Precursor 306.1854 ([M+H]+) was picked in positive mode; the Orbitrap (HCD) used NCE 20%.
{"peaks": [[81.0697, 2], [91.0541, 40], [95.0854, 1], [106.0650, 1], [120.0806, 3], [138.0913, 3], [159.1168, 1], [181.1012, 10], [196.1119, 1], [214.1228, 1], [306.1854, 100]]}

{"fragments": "181.1012 C14H13+, 91.0541 C7H7+", "formula": "C21H23NO", "smiles": "O=C(C1CC=CCC1)N(Cc1ccccc1)Cc1ccccc1", "name": "N,N-dibenzyl-3-cyclohexene-1-carboxamide"}
